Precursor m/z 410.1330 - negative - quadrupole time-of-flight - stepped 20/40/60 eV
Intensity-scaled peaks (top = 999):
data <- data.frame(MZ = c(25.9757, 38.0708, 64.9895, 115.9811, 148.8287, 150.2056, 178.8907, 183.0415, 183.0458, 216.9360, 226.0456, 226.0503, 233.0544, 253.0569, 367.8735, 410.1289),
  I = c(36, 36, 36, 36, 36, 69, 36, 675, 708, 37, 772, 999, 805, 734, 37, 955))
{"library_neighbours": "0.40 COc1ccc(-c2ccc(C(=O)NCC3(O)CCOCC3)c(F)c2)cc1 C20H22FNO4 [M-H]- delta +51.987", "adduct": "[M-H]-", "neutral_mass": "411.1406", "formula": "C19H20F3N3O4", "smiles": "Cc1cc(=O)c(C(=O)NC2(CCO)CCOC2)nn1-c1cccc(C(F)(F)F)c1"}
